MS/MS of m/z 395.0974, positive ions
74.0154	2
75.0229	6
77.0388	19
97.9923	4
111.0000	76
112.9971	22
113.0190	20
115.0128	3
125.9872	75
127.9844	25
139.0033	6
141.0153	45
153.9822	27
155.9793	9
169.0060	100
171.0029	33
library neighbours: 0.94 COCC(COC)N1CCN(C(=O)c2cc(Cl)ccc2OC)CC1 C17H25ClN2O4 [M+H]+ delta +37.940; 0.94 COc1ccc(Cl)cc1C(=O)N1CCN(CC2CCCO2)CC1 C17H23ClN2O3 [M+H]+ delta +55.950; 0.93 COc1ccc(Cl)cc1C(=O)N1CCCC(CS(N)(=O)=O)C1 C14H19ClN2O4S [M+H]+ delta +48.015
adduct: [M+H]+
candidate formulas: C14H20ClF5N2OS (-1.0 ppm), C22H19ClN2OS (-1.4 ppm), C19H17ClF2N2O3 (+1.4 ppm), C23H20ClO2P (+3.0 ppm), C19H17ClF6 (-5.5 ppm); 199 CHNOPSFCl formulas within 10 ppm
formula: C19H17ClF2N2O3
precursor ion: C19H18ClF2N2O3+
diagnostic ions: 77.0388 = phenyl
smiles: COc1ccc(Cl)cc1C(=O)N1CCN(C(=O)c2ccc(F)cc2F)CC1
instrument: Bruker timsTOF Pro 2
collision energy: 60 eV
ccs: 192.4
